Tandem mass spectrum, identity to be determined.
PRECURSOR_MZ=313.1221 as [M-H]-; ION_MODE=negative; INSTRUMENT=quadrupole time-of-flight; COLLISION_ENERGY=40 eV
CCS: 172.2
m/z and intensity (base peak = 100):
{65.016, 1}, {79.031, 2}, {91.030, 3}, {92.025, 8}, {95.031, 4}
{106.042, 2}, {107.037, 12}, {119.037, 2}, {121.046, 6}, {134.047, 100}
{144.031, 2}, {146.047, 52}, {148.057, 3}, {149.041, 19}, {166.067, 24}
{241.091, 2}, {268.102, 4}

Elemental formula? C15H15FN6O
Q: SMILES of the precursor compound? NC(=O)C(CNc1ncnc2[nH]ncc12)Cc1ccc(F)cc1
